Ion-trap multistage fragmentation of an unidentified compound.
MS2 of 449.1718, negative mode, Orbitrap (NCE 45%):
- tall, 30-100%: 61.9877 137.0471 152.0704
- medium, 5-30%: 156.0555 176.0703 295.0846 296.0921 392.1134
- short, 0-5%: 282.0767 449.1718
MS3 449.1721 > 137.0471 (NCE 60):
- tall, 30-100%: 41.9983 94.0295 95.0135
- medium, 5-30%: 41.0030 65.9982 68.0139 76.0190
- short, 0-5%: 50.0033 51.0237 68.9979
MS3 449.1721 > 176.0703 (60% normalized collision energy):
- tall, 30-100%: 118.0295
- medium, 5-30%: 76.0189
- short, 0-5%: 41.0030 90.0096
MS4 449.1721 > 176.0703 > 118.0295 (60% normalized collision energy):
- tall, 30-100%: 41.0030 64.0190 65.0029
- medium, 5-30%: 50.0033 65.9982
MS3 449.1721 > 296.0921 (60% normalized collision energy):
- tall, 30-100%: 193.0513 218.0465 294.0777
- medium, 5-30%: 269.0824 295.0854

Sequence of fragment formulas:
C26H21N6O2- -(C8H11NO2)-> C18H10N5-
{"adduct": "[M-H]-", "formula": "C26H22N6O2", "smiles": "COc1cc(OC)cc(-n2c(N)c(-c3nc4ccccc4n3C)c3nc4ccccc4nc32)c1"}
